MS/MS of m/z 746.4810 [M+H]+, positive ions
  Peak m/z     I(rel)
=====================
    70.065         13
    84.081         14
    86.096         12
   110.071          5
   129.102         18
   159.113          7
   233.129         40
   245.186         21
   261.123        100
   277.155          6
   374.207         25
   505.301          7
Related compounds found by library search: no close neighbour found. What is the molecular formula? C38H63N7O8. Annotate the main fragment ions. 374.207 C20H28N3O4+; 261.123 C14H17N2O3+; 245.186 C12H25N2O3+; 233.129 C13H17N2O2+; 129.102 C6H13N2O+; 86.096 C5H12N+; 84.081 C5H10N+; 70.065 C4H8N+. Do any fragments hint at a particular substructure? 86.096 = leucine/isoleucine immonium, 70.065 = pyrrolinium (proline/pyrrolidine immonium). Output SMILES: N(C(=O)C1CCCN1C(=O)C(NC(=O)C(N)CCCCN)C(C)CC)C(Cc1ccc(O)cc1)C(=O)NC(C(=O)NC(CC(C)C)C(=O)O)C(C)CC. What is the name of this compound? Neuromedin N. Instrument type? Orbitrap ID-X. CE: 30% (normalized).
